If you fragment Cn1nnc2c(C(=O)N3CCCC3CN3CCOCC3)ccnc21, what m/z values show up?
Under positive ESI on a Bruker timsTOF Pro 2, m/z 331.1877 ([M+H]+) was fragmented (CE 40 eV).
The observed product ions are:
244.1195  100.0; 161.0463  96.5; 135.0921  15.2; 133.0397  11.4; 190.0727  10.8; 78.0335  8.1; 160.0625  6.2; 152.0820  5.9; 216.1145  5.4; 201.0900  4.6; 105.0445  3.3; 100.0762  2.6; 178.1345  2.2
